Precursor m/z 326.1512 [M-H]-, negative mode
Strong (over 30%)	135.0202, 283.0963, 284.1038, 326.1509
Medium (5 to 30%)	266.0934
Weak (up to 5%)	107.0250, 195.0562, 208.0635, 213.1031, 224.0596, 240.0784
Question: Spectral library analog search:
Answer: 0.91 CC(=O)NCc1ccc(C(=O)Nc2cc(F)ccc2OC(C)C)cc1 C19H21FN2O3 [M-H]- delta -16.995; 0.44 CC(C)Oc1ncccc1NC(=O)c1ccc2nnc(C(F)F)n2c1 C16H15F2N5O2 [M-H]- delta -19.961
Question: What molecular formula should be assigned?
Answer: C18H21N3O3
Question: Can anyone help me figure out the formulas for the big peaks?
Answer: 284.1038 C15H14N3O3-; 283.0963 C15H13N3O3-; 266.0934 C15H12N3O2-; 135.0202 C6H3N2O2-
Question: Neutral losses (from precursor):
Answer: C3H6 (propene) to 284.1038
Question: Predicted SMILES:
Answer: CC(=O)NCc1ccc(C(=O)Nc2ncccc2OC(C)C)cc1
Question: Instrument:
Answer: Bruker timsTOF Pro 2
Question: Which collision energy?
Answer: 20/40/60 eV combined
Question: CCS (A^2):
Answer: 189.1
